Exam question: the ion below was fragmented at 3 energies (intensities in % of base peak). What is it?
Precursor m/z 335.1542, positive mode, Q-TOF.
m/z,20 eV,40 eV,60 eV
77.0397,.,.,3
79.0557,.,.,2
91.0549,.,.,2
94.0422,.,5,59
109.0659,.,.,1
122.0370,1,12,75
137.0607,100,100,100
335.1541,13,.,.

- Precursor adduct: [M+H]+
- What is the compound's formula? C16H22N4O2S
- Library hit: 2-methoxy-5-({[1-(5-methyl-1,3,4-thiadiazol-2-yl)piperidin-4-yl]amino}methyl)phenol
- Connectivity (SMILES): COc1ccc(CNC2CCN(c3nnc(C)s3)CC2)cc1O
